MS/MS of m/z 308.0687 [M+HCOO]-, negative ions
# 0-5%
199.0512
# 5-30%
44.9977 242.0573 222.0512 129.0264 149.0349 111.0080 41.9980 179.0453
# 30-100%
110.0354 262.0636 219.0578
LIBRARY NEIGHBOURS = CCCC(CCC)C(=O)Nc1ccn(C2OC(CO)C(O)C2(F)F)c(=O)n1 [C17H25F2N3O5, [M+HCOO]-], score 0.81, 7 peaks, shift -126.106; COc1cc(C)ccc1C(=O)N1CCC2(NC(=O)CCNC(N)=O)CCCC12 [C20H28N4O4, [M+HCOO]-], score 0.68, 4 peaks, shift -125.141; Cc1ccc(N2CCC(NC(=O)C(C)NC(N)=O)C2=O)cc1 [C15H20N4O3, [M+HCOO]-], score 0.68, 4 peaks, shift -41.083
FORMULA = C9H11F2N3O4
PRECURSOR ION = C10H12F2N3O6-
FRAGMENTS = 262.0636 C9H10F2N3O4-, 242.0573 C9H9FN3O4-, 222.0512 C9H8N3O4-, 219.0578 C8H9F2N2O3-, 149.0349 C7H5N2O2-, 129.0264 C5H3F2N2-, 111.0080 C5H3O3-, 110.0354 C4H4N3O-
NEUTRAL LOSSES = CH2O2 (formic acid from the adduct) to 262.0636
DIAGNOSTIC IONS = 41.9980 = cyanate
SMILES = Nc1ccn(C2OC(CO)C(O)C2(F)F)c(=O)n1
NAME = gemcitabine
MAIN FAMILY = Trichocomaceae
INSTRUMENT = Orbitrap ID-X
COLLISION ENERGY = 20% (normalized)
